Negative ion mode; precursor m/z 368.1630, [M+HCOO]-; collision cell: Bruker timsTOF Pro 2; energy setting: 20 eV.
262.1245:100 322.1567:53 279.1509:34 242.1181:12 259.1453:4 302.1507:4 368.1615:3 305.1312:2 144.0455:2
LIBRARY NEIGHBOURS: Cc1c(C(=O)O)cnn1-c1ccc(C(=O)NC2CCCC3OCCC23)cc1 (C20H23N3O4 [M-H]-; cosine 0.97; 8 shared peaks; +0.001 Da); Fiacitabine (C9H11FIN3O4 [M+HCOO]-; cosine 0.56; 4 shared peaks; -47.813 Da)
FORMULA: C16H22FN3O3
NEUTRAL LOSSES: CH2O2 (formic acid from the adduct) to 322.1567
RDBE: 7
SMILES: CC(NC(=O)CC(NC(N)=O)c1ccccc1F)C1CCCO1
